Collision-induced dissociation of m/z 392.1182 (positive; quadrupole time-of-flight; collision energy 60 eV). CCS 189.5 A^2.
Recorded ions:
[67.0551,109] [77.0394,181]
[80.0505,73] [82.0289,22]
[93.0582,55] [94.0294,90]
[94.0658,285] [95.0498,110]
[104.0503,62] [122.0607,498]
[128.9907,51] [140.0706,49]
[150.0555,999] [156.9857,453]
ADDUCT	[M+H]+
FORMULA	C19H19ClFN3O3
SMILES	CCc1c[nH]c(=O)c(C(=O)N2CCN(C(=O)c3c(F)cccc3Cl)CC2)c1
